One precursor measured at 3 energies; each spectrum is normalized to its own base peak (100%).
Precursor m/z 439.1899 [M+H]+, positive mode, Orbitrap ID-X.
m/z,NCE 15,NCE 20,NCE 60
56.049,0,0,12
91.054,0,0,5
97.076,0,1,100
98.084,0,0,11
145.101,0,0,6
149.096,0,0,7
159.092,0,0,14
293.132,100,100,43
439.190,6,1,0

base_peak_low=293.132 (C15H21N2O2S+); base_peak_high=97.076 (C5H9N2+)
1. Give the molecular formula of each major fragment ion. 293.132 C15H21N2O2S+; 98.084 C5H10N2+; 97.076 C5H9N2+; 56.049 C3H6N+
2. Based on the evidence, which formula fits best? C22H26N6O2S
3. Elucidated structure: O=S(=O)(c1ccc2c(c1)CCCC2)N1CCN(Cc2nnnn2-c2ccccc2)CC1
